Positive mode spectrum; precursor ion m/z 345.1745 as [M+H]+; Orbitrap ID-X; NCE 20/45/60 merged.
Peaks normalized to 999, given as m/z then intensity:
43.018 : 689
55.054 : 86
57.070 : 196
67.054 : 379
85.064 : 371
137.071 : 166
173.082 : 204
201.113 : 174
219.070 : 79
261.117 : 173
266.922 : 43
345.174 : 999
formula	C18H24N4OS
smiles	n1nc(-c2ccccc2)n(CC2CCCO2)c1N1CCSC(C)C1
name	2-methyl-4-{4-[(oxolan-2-yl)methyl]-5-phenyl-4H-1,2,4-triazol-3-yl}thiomorpholine
